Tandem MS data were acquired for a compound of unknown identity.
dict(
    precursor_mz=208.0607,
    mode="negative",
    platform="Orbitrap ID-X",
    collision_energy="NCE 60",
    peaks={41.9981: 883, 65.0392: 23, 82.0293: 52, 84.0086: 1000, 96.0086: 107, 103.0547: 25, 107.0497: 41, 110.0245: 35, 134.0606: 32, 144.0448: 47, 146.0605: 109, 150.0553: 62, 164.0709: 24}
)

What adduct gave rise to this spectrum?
[M-H]-
Mass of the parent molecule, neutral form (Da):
209.0688
Give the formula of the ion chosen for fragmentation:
C10H10NO4-
Major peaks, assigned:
150.0553 C8H8NO2-, 146.0605 C9H8NO-, 96.0086 C4H2NO2-, 84.0086 C3H2NO2-, 41.9981 CNO-
Write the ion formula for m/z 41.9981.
CNO-
Name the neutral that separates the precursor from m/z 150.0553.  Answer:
C2H2O2
Any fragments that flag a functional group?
41.9981 = cyanate
Molecular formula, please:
C10H11NO4
Calculate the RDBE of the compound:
6
Detected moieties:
carboxylic acid, imide
What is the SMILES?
O=C(O)CN1C(=O)C2CC=CCC2C1=O
